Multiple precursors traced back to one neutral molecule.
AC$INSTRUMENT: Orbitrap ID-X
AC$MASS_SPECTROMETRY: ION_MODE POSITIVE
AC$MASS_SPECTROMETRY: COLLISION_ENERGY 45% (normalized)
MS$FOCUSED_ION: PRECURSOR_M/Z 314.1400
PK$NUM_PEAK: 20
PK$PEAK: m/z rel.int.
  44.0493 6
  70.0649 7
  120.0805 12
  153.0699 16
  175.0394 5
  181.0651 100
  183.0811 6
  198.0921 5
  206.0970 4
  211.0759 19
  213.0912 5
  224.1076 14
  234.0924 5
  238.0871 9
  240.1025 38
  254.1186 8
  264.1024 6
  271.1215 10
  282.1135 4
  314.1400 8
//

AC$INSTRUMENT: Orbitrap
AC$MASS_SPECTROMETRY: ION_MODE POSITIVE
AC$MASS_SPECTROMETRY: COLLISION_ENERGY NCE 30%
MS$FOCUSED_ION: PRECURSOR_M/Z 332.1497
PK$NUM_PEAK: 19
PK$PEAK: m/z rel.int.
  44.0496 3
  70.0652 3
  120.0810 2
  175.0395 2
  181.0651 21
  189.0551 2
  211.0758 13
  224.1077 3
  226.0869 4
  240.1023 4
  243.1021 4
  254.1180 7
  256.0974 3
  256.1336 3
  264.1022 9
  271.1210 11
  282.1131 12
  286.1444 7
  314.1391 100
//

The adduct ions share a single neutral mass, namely 331.1433 from 314.1400 as [M+H-H2O]+; 331.1424 from 332.1497 as [M+H]+.
{"formula": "C18H21NO5", "fragments": "from the [M+H-H2O]+ precursor, 240.1025 C15H14NO2+, 224.1076 C15H14NO+, 211.0759 C14H11O2+, 181.0651 C13H9O+, 120.0805 C8H10N+", "class": "Amaryllidaceae alkaloids / Tazettine-type amaryllidaceae alkaloids", "smiles": "c12cc3c(cc1C14C=CC(OC)CC1N(C)CC4(O)OC2)OCO3"}
